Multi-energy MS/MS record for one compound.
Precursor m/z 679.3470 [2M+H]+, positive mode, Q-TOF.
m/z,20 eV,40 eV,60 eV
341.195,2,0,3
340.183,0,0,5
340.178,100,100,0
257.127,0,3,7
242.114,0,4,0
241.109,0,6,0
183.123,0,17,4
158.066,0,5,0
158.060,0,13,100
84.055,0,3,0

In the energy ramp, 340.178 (C18H22N5O2+) starts as the base peak and 158.060 (C10H8NO+) ends as it.
1. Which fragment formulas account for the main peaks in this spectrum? 340.178 C18H22N5O2+; 183.123 C8H15N4O+; 158.060 C10H8NO+
2. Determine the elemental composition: C18H21N5O2
3. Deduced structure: COC1CC(c2nncn2C)N(C(=O)c2cc3ccc(C)cc3[nH]2)C1
